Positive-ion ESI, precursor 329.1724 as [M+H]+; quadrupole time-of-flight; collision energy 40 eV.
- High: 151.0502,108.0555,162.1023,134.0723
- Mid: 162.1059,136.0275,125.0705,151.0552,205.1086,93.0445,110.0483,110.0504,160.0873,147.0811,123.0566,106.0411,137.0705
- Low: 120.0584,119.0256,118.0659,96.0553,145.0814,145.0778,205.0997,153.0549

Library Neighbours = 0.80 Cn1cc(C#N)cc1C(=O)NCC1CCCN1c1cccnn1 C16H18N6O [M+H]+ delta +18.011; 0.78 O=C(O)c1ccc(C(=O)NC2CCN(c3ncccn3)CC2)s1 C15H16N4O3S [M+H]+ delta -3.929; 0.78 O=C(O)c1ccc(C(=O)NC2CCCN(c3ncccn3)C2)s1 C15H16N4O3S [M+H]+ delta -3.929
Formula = C16H20N6O2
Fragments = 205.1086 C10H13N4O+, 162.1023 C9H12N3+, 160.0873 C9H10N3+, 151.0502 C7H7N2O2+, 134.0723 C7H8N3+, 125.0705 C6H9N2O+, 108.0555 C5H6N3+, 93.0445 C5H5N2+
Smiles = O(C)c1ccc(NC(=O)NC2CCN(c3ncccn3)CC2)cn1
